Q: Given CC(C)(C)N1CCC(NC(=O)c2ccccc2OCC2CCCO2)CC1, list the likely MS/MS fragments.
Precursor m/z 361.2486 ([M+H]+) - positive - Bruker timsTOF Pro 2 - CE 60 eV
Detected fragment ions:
77.038:14[C6H5+] 83.050:100[C5H7O+] 84.081:11[C5H10N+] 87.044:13[C4H7O2+] 91.054:12[C7H7+] 95.049:28[C6H7O+] 107.049:13[C7H7O+] 115.054:5[C9H7+] 117.070:7[C9H9+] 121.029:32[C7H5O2+] 123.045:49[C7H7O2+] 131.049:14[C9H7O+] 131.085:13[C10H11+] 133.029:6[C8H5O2+] 133.065:4[C9H9O+] 135.044:35[C8H7O2+] 144.058:5[C10H8O+] 145.065:15[C10H9O+] 159.044:27[C10H7O2+] 187.075:6[C12H11O2+]
CCS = 189.6
